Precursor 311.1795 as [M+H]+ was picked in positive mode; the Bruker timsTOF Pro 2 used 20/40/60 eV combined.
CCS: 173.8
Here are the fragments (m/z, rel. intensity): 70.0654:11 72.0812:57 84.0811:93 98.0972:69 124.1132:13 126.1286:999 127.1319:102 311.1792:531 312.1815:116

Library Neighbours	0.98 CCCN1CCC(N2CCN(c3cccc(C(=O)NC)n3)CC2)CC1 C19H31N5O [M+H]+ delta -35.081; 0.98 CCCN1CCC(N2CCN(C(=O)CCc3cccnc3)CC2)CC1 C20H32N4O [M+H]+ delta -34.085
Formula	C16H26N2O2S
Fragments	126.1286 C8H16N+, 98.0972 C6H12N+, 84.0811 C5H10N+, 72.0812 C4H10N+
Smiles	CCCN1CCC(Nc2ccc(C)c(S(C)(=O)=O)c2)CC1
